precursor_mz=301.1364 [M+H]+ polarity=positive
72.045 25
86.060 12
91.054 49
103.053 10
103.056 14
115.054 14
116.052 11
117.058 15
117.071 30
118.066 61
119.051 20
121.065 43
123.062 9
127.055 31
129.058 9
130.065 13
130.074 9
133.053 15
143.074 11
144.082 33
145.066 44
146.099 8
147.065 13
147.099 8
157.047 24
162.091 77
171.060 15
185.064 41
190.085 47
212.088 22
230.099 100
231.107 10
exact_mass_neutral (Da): 300.1285
From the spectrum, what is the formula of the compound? C14H18F2N2O3
Ion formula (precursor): C14H19F2N2O3+
Which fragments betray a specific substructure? 91.054 = benzyl/tropylium
Substructure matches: amide, primary amine, benzene ring, morpholine
What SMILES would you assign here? CC(N)C(=O)N1CCOC(c2cccc(OC(F)F)c2)C1
Which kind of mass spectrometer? Bruker timsTOF Pro 2
Energy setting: 40 eV
CCS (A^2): 172.5
